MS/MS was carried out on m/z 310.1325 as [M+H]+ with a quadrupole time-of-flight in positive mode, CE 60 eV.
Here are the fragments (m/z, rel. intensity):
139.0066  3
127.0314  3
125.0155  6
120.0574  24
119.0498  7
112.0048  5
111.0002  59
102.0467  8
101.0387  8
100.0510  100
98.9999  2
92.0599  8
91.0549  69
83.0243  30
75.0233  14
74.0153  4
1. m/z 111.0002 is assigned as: C6H4Cl+
2. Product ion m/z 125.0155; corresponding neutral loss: C8H15N3O2
3. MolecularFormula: C15H20ClN3O2
4. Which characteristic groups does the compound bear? benzene ring; aryl chloride
5. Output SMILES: Cc1nn(C(C)(C)C)c(=O)n1CCOc1cccc(Cl)c1
